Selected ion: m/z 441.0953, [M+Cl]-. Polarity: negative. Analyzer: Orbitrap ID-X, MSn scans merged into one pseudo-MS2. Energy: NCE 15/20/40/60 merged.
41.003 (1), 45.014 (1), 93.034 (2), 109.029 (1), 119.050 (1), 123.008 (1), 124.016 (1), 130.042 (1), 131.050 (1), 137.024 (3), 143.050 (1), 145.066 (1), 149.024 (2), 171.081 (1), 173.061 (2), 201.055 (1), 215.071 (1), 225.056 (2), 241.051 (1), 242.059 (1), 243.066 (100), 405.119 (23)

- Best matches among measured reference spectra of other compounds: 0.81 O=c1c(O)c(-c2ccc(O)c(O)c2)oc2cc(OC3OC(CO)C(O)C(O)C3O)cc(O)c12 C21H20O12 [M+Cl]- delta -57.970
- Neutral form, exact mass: 406.1264
- Provide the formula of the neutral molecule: C20H22O9
- Fragment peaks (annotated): 405.119 C20H21O9-, 243.066 C14H11O4-, 137.024 C7H5O3-
- Predicted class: Stilbene glycosides
- Identified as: tetrahydroxyl diphenylethylene-2-o-glucoside
- Identify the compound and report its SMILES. OCC1OC(Oc2c(O)cc(O)cc2C=Cc2ccc(O)cc2)C(O)C(O)C1O
